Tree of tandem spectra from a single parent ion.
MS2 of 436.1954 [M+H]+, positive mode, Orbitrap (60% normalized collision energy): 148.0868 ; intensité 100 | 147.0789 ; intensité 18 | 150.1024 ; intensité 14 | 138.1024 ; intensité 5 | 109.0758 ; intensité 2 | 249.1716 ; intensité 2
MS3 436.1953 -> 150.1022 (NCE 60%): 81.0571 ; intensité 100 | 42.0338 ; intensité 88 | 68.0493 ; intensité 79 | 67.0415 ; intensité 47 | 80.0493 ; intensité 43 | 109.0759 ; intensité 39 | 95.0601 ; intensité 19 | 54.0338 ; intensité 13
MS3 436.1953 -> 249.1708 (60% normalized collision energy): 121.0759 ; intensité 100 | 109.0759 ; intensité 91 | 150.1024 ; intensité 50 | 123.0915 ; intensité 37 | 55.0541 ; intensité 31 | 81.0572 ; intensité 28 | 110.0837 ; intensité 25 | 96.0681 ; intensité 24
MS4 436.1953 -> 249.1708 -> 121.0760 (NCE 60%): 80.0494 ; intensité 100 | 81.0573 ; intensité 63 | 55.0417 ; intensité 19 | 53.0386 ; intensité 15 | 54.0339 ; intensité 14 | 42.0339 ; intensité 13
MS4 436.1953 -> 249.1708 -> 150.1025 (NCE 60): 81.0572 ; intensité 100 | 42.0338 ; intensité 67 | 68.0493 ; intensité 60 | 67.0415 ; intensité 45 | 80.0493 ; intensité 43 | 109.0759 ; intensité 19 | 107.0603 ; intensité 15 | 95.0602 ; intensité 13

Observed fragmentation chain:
C21H25F3N5O2+ -(C13H13F3N2O2)-> C8H12N3+
C21H25F3N5O2+ -(C8H4F3NO)-> C13H21N4O+ -(C6H12N2O)-> C7H9N2+
C21H25F3N5O2+ -(C8H4F3NO)-> C13H21N4O+ -(C5H9NO)-> C8H12N3+
FORMULA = C21H24F3N5O2
SMILES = Cn1c(CNC(=O)C2CCC2)nc2c1CN(C(=O)Nc1ccc(C(F)(F)F)cc1)CC2
